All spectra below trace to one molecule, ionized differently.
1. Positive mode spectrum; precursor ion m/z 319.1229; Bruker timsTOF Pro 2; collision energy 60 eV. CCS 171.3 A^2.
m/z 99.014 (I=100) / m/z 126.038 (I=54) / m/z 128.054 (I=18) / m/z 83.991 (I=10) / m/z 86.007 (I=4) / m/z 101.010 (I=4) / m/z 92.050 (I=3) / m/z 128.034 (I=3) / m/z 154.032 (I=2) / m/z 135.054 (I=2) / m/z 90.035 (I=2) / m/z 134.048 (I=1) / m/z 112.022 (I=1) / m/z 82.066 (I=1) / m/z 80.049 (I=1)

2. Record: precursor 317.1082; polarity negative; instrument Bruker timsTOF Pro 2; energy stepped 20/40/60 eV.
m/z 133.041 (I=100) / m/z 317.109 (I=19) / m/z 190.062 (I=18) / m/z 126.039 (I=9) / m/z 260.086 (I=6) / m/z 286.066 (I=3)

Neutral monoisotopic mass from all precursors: 318.1156 from 319.1229 as [M+H]+; 318.1155 from 317.1082 as [M-H]-.
{"formula": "C15H18N4O2S", "fragments": "from the [M+H]+ precursor, 128.054 C6H10NS+, 126.038 C6H8NS+, 99.014 C4H5NS+, 86.007 C3H4NS+, 83.991 C3H2NS+", "smiles": "s1c(C(=O)Nc2cccc(NC(=O)NC)c2)cnc1CCC"}
